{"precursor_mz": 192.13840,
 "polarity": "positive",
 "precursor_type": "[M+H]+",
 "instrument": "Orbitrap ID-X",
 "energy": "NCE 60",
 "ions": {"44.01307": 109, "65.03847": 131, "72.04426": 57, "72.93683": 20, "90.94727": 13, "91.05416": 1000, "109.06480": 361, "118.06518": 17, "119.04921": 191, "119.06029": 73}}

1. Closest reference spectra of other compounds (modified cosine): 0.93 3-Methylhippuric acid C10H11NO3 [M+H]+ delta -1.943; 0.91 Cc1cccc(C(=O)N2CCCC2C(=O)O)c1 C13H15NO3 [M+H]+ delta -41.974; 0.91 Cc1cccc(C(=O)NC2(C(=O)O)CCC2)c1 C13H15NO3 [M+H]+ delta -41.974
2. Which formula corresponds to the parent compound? C12H17NO
3. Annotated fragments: 119.04921 C8H7O+; 91.05416 C7H7+; 72.04426 C3H6NO+
4. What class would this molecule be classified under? Toluenes
5. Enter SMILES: CCN(CC)C(=O)c1cccc(C)c1
6. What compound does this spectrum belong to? Diethyltoluamide
